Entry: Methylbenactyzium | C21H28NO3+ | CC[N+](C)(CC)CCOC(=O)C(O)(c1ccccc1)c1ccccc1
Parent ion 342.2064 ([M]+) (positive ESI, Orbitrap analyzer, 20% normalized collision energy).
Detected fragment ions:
peaks <- data.frame(Mz = c(73.028, 88.112, 105.033, 132.138, 183.080, 255.101, 342.206),
  ab = c(100, 4, 6, 20, 3, 3, 68))
